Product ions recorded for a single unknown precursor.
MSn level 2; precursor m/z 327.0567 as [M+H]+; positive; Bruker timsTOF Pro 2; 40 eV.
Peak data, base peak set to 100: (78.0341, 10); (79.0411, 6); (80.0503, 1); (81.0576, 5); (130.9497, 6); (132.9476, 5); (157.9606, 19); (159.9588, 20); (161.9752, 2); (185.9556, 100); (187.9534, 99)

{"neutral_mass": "326.0491", "precursor_ion": "C11H16BrN6O+", "fragments": "185.9556 C6H5BrNO+; 157.9606 C5H5BrN+; 81.0576 C5H7N+; 79.0411 C5H5N+; 78.0341 C5H4N+", "formula": "C11H15BrN6O", "rdbe": "7", "groups": "amide; aryl bromide", "smiles": "CCCC(NC(=O)c1cc(Br)cn1C)c1nnn[nH]1"}
